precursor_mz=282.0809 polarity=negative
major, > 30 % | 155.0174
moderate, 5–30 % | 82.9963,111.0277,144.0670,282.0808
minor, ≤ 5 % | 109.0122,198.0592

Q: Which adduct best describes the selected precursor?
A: [M-H]-
Q: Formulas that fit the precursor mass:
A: C13H17NO4S (+1.2 ppm), C14H13N5S (-3.5 ppm), C14H10FN5O (+4.4 ppm), C11H20ClFNO2P (-7.9 ppm), C9H10F5N5 (+9.0 ppm); 28 CHNOPSFCl formulas within 10 ppm
Q: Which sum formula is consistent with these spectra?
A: C13H17NO4S
Q: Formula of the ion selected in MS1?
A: C13H16NO4S-
Q: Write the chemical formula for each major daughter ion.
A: 144.0670 C6H10NO3-, 111.0277 C6H7S-, 82.9963 C4H3S-
Q: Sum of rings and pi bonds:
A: 6
Q: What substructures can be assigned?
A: carboxylic acid; amide; morpholine; thiophene
Q: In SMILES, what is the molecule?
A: O1CCN(C(=O)CCc2cccs2)CC1CC(=O)O
Q: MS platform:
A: Bruker timsTOF Pro 2
Q: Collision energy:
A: 20/40/60 eV combined
Q: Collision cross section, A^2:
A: 166.3
